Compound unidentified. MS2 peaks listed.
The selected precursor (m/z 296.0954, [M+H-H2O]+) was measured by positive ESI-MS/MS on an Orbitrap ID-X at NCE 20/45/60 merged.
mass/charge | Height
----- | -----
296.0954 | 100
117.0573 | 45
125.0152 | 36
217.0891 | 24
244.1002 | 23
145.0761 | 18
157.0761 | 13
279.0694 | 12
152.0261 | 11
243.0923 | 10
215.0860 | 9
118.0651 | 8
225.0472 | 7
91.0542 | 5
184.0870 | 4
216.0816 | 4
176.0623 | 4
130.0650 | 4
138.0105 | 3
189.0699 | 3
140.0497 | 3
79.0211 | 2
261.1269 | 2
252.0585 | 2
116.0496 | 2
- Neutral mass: 313.0982
- Fragment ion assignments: 244.1002 C17H12N2+; 157.0761 C10H9N2+; 145.0761 C9H9N2+; 125.0152 C7H6Cl+; 117.0573 C8H7N+
- m/z 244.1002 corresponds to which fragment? C17H12N2+
- To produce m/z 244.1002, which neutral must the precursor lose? ClH3N
- Substructure-indicative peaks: 125.0152 = chlorobenzyl
- Determine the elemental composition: C17H16ClN3O
- Which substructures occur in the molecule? alcohol, primary amine, benzene ring, pyrazole, aryl chloride
- Report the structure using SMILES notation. C(O)(CN)(c1ccc(Cl)cc1)c1ccc(-c2cn[nH]c2)cc1
